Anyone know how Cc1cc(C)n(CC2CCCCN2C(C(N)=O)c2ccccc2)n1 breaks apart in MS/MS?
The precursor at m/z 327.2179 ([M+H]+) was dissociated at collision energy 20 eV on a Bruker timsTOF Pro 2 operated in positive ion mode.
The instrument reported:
tall, >30% at m/z 231.1499 / 327.2185.
medium, 5-30% at m/z 126.0919 / 186.1281 / 282.1968.
short, <5% at m/z 98.0971 / 194.1659.
CCS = 174.2
